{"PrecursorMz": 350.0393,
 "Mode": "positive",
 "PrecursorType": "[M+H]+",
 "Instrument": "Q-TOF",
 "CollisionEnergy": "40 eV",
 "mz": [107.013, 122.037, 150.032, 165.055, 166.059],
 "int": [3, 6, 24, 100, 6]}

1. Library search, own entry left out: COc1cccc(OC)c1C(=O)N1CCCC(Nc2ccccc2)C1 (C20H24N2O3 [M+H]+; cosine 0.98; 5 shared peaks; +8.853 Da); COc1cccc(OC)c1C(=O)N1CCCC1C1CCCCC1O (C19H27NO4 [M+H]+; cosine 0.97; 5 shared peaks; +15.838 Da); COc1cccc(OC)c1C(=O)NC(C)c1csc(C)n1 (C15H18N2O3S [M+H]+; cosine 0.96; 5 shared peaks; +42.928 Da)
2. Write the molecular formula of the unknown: C16H16BrNO3
3. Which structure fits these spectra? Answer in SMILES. c1(OC)cccc(OC)c1C(=O)Nc1ccc(Br)cc1C
4. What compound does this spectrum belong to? N-(4-bromo-2-methylphenyl)-2,6-dimethoxybenzamide
